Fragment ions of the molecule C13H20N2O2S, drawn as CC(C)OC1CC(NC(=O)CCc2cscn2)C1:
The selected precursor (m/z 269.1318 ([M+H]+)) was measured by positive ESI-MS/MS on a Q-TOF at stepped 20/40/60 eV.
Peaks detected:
70.9949 2
85.0106 14
98.0063 13 C4H4NS+
112.0220 60 C5H6NS+
140.0169 100 C6H6NOS+
142.0135 6
227.0852 3 C10H15N2O2S+
269.1316 12 C13H21N2O2S+
